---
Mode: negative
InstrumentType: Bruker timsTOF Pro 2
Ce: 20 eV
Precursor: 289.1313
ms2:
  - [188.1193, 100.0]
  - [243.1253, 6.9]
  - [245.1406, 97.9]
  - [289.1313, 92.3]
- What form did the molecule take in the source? [M-H]-
- Formula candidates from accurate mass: C11H19FN4O4 (-1.6 ppm), C14H18N4O3 (+2.4 ppm), C12H20F2N4S (+3.1 ppm), C13H23ClN2O3 (-3.9 ppm), C14H21ClF2N2 (+8.4 ppm); 18 CHNOPSFCl formulas within 10 ppm
- Neutral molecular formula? C14H18N4O3
- For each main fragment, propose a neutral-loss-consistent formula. 245.1406 C13H17N4O-, 243.1253 C13H15N4O-, 188.1193 C11H14N3-
- Substructure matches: carboxylic acid, amide, pyridine, pyrazole
- Can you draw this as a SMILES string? n1cc(C(=O)NCC(=O)O)cc2c(C(C)(C)C)nn(C)c12
